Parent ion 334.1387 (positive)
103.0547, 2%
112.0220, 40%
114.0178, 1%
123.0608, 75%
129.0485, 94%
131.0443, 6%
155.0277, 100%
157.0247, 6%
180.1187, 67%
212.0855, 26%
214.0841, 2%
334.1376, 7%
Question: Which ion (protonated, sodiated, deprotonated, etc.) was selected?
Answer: [M+H]+
Question: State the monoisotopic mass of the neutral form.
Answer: 333.1311
Question: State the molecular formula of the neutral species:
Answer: C17H20FN3OS
Question: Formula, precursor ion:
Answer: C17H21FN3OS+
Question: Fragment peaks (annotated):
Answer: 155.0277 C6H7N2OS+, 129.0485 C5H9N2S+, 123.0608 C8H8F+
Question: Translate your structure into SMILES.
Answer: Cc1cnc(CNC(=O)N(C2CC2)C(C)c2ccccc2F)s1
Question: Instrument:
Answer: Bruker timsTOF Pro 2
Question: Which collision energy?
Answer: 20 eV
Question: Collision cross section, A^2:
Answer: 175.8
